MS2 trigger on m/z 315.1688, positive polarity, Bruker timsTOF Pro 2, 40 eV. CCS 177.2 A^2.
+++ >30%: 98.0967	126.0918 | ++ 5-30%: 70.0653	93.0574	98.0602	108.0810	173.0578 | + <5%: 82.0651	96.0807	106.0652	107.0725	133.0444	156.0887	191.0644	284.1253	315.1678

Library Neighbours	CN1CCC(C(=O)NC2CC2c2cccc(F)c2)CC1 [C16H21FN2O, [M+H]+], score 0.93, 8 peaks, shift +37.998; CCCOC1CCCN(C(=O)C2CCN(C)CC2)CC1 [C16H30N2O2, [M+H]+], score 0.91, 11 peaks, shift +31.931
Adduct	[M+H]+
Formula	C16H21F3N2O
Fragments	173.0578 C9H8F3+; 126.0918 C7H12NO+; 108.0810 C7H10N+; 98.0967 C6H12N+; 98.0602 C5H8NO+; 96.0807 C6H10N+; 93.0574 C6H7N+; 70.0653 C4H8N+
Groups	amide; tertiary amine; benzene ring; piperidine; trifluoromethyl
Smiles	Cc1cc(C(F)(F)F)ccc1CNC(=O)C1CCN(C)CC1
